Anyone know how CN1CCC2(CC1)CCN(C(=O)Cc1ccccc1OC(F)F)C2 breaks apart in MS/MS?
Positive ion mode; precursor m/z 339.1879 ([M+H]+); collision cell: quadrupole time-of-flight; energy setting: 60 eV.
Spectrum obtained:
pk 82.066 13
pk 83.030 9
pk 91.055 17
pk 94.066 6
pk 96.082 24
pk 108.082 9
pk 109.046 100
pk 110.098 32
pk 112.113 17
pk 124.113 9
pk 138.129 13
pk 145.029 21
pk 153.140 25
pk 157.047 16
pk 174.057 6
pk 181.134 6
